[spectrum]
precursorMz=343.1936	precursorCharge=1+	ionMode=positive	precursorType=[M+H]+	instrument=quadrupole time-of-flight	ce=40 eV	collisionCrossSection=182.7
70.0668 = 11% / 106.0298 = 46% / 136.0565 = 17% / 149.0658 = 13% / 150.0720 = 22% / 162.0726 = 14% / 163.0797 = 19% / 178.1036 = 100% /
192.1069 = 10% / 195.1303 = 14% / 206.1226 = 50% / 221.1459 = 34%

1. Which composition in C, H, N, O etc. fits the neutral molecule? C19H23FN4O
2. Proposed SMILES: CC(NC(=O)c1ccncc1)c1cc(F)ccc1N1CCN(C)CC1
